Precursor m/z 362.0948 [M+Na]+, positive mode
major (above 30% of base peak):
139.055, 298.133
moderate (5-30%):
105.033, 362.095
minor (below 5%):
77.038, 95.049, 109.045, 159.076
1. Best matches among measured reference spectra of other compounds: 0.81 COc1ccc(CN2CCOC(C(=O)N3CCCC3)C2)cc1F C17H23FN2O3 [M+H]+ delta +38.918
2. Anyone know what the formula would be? C15H18FN3O3S
3. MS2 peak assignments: 105.033 C7H5O+; 77.038 C6H5+
4. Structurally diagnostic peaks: 109.045 = fluorobenzyl; 77.038 = phenyl
5. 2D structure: COc1ccc(CS(=O)(=O)c2nnc3n2CCCCC3)cc1F
6. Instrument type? Orbitrap ID-X
7. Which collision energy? NCE 20/30/60 merged
